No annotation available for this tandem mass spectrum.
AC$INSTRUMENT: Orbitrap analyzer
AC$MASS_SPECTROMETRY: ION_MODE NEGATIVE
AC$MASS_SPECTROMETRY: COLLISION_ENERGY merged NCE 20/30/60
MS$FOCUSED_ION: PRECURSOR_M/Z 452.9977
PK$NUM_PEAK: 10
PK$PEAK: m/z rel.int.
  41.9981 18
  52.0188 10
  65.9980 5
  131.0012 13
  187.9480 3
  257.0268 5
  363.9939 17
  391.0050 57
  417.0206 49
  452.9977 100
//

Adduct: [M-H]-
Neutral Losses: ClH (hydrogen chloride) to 417.0206
Formula: C18H15ClN2O6S2
Smiles: Cc1cc2c(cc1CC(=O)c1sccc1S(=O)(=O)Nc1onc(C)c1Cl)OCO2
Name: Sitaxsentan
